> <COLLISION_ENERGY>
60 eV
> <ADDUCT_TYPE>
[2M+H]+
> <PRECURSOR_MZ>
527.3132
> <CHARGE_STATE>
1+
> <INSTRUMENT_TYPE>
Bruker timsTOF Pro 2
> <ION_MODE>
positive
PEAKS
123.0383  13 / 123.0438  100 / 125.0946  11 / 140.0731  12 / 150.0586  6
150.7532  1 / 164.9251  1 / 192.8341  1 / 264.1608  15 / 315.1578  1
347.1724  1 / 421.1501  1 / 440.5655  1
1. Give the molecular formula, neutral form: C15H21NO3
2. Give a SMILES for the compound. O=C(CC1CCCCC1)NCc1cc(O)cc(O)c1
